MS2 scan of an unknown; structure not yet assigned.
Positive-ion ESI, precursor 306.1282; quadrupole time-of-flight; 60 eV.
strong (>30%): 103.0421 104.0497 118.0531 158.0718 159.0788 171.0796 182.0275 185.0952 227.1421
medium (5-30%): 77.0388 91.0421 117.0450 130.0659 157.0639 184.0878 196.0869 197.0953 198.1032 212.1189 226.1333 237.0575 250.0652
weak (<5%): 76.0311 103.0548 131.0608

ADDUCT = [M+H]+
FORMULA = C15H19N3O2S
NAME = 3-(3-methanesulfonylphenyl)-6,6-dimethyl-5H,6H,7H,8H-[1,2,4]triazolo[4,3-a]pyridine
SMILES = CC1(C)CCc2nnc(-c3cccc(S(C)(=O)=O)c3)n2C1
